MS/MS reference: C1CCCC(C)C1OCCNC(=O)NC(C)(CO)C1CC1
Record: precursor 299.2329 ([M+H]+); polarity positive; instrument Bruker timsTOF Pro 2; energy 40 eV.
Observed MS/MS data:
Intense (>30%): 81.0697 [C6H9+]; 87.0552 [C3H7N2O+]; 97.1014 [C7H13+]; 105.0661 [C3H9N2O2+]. Moderate (5-30%): 62.0596 [C2H8NO+]; 79.0542 [C6H7+]; 116.1087 [C6H14NO+]; 158.1542 [C9H20NO+].
CCS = 176.2
